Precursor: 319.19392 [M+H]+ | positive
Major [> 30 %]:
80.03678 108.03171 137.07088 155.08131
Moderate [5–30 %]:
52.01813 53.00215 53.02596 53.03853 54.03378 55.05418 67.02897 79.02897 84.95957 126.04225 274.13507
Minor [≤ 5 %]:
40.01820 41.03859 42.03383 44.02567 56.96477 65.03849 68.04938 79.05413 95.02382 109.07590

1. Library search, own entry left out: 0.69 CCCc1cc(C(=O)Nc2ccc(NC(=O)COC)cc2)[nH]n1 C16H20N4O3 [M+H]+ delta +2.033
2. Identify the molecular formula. C17H23FN4O
3. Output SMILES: CCCc1cc(C(=O)NCC(c2cccc(F)c2)N(C)C)n[nH]1
4. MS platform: Orbitrap ID-X, MSn scans merged into one pseudo-MS2
5. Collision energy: merged NCE 20/30/40/60
